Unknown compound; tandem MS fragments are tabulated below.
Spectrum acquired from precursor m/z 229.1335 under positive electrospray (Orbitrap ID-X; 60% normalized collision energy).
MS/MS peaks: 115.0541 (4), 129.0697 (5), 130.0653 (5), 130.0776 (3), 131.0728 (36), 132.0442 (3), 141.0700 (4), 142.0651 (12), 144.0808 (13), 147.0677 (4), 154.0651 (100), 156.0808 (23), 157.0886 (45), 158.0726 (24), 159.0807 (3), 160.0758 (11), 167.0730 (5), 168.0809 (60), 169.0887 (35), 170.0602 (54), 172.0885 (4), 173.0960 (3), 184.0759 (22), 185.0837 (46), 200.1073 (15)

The [M+H]+ assignment implies a neutral mass of 229.1335 - 1.0073 = 228.1262 Da.
At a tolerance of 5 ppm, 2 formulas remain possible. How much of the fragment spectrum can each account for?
C14H16N2O -0.2 ppm, 100%
C6H18ClFN6 -1.4 ppm, 25%
The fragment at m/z 168.0809 argues against C6H18ClFN6, since only C14H16N2O gives a fit, namely C12H10N+.
Result: C14H16N2O explains the most MS/MS signal at -0.2 ppm, RDBE 8.
Assigned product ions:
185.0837 C12H11NO+, loss of C2H6N
184.0759 C12H10NO+, loss of C2H7N
170.0602 C11H8NO+, loss of C3H9N
169.0887 C12H11N+, loss of C2H6NO
168.0809 C12H10N+, loss of C2H7NO
157.0886 C11H11N+, loss of C3H6NO
156.0808 C11H10N+, loss of C3H7NO
154.0651 C11H8N+, loss of C3H9NO
131.0728 C9H9N+, loss of C5H8NO
Explained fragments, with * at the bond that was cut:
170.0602 *C=C(*)c1c[nH]c2ccc(OC)cc12
What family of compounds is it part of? Indoles
Spectrum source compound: COc1ccc2[nH]cc(C3=CCNCC3)c2c1, C14H16N2O.
